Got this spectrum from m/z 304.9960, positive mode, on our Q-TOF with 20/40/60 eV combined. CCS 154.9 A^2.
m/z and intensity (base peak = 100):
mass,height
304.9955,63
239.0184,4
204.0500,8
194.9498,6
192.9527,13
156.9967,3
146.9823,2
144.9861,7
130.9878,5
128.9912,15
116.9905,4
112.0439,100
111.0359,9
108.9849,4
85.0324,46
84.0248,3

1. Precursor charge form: [M+H]+
2. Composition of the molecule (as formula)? C11H7ClF2N2O2S
3. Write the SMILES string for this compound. N(c1ncccc1F)S(=O)(=O)c1ccc(F)cc1Cl
